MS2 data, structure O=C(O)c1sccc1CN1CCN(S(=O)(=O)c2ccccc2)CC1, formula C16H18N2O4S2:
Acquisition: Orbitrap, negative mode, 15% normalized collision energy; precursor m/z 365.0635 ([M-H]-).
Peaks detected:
64.970 (5, HO2S-), 141.001 (71, C6H5O2S-), 321.073 (100, C15H17N2O2S2-), 365.063 (13, C16H17N2O4S2-)
